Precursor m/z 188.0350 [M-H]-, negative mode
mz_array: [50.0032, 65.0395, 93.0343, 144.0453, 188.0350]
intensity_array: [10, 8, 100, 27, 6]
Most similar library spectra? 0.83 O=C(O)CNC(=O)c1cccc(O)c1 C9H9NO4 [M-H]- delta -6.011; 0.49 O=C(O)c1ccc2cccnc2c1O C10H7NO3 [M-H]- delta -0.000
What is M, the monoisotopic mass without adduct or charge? 189.0426
Elemental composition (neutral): C10H7NO3
Key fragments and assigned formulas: 144.0453 C9H6NO-; 93.0343 C6H5O-; 65.0395 C5H5-; 50.0032 C3N-
Which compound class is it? Phenylpropanoids and polyketides > Cinnamic acids and derivatives > Hydroxycinnamic acids and derivatives
Best-matching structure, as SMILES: N#CC(=Cc1ccc(O)cc1)C(=O)O
Identify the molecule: alpha-cyano-4-hydroxycinnamic acid
Instrument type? Orbitrap ID-X, MSn scans merged into one pseudo-MS2
Which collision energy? stepped or merged NCE 20/30/40/60
